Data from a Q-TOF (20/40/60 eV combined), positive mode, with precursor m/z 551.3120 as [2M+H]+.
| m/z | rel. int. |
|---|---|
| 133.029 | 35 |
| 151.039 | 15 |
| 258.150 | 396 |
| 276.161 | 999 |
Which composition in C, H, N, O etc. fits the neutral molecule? C16H21NO3
Annotated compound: 4-{3-azabicyclo[3.3.1]nonane-3-carbonyl}-2-(hydroxymethyl)phenol
What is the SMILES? O=C(c1ccc(O)c(CO)c1)N1CC2CCCC(C2)C1
